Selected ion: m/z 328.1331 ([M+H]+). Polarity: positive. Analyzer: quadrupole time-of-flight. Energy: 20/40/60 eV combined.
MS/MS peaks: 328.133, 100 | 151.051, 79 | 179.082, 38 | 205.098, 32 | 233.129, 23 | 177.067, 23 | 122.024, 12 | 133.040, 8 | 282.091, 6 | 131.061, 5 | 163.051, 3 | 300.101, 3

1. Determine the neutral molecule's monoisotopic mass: 327.1253
2. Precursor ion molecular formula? C14H22N3O4S+
3. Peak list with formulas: 282.091 C12H16N3O3S+, 233.129 C13H17N2O2+, 205.098 C11H13N2O2+, 179.082 C9H11N2O2+, 177.067 C9H9N2O2+, 151.051 C7H7N2O2+, 133.040 C7H5N2O+, 122.024 C6H4NO2+
4. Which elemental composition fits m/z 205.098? C11H13N2O2+
5. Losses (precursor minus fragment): C2H6O (ethanol) to 282.091
6. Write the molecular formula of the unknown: C14H21N3O4S
7. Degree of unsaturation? 6
8. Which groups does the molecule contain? ester; aniline nitrogen; sulfonamide; pyridine; piperidine
9. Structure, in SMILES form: CCOC(=O)c1ccc(N2CCC(NS(C)(=O)=O)CC2)nc1
10. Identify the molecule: ethyl 6-(4-methanesulfonamidopiperidin-1-yl)pyridine-3-carboxylate
